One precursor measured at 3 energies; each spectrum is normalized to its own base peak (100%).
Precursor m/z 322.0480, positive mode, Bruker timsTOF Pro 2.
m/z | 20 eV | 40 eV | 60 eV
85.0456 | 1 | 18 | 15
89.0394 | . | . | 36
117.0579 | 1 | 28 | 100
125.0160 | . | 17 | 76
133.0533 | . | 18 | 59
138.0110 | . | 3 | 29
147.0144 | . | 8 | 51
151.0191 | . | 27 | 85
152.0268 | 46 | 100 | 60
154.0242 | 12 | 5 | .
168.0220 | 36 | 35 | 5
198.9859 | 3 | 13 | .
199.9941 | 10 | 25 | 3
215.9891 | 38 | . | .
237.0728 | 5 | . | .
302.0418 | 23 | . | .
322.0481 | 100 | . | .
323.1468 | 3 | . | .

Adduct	[M+H]+
Formula	C13H14ClF2NO2S
Smiles	O=S(=O)(CC1CC(F)(F)C1)N1CCc2cc(Cl)ccc21
Name	5-chloro-1-[(3,3-difluorocyclobutyl)methanesulfonyl]-2,3-dihydro-1H-indole
